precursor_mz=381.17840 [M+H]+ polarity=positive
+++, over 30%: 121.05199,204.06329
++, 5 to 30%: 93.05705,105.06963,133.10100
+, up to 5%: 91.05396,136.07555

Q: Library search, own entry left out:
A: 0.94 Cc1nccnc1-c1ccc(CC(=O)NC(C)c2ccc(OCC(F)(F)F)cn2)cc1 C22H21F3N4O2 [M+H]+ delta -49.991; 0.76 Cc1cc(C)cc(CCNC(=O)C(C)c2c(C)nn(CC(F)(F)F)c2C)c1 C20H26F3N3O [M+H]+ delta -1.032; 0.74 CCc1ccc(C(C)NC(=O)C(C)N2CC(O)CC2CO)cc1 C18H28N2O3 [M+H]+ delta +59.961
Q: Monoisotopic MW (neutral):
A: 380.1712
Q: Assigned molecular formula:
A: C20H23F3N2O2
Q: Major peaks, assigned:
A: 204.06329 C9H9F3NO+; 133.10100 C10H13+; 121.05199 C7H7NO+; 105.06963 C8H9+; 93.05705 C6H7N+
Q: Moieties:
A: amide, benzene ring, pyridine, trifluoromethyl
Q: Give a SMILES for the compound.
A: CC(C)c1ccc(CC(=O)NC(C)c2ccc(OCC(F)(F)F)cn2)cc1
Q: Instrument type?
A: Orbitrap ID-X
Q: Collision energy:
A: NCE 60%
